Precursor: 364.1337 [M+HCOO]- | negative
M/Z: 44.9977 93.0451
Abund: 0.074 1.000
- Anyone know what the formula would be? C16H21N3O2S
- Precursor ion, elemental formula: C17H22N3O4S-
- What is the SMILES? Cc1cc(C)c(C)c(S(=O)(=O)N2CCc3nc[nH]c3C2)c1C
- Which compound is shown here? 5-(2,3,5,6-TETRAMETHYLBENZENESULFONYL)-1H,4H,5H,6H,7H-IMIDAZO[4,5-C]PYRIDINE
- MS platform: Orbitrap ID-X
- Energy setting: NCE 60%
